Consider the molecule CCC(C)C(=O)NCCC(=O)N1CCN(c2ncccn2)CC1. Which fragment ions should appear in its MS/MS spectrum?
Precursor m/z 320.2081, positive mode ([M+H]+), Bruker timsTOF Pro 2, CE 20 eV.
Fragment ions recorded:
tall (30-100%): 156.1025	165.1139	219.1248
medium (5-30%): 236.1513	320.2091
short (0-5%): 85.0650	86.0968	114.0919	122.0714
